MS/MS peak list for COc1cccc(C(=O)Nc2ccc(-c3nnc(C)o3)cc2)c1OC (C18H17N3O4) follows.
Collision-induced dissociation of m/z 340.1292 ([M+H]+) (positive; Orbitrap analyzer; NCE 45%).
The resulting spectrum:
#m/z|height|Ion
165.054|100|C9H9O3+
176.082|7|C9H10N3O+
175.074|6|C9H9N3O+
122.036|5|
177.066|5|
149.023|4|C8H5O3+
284.092|4|
151.038|4|C8H7O3+
134.060|3|C8H8NO+
121.028|3|C7H5O2+
150.031|2|
213.078|2|C13H11NO2+
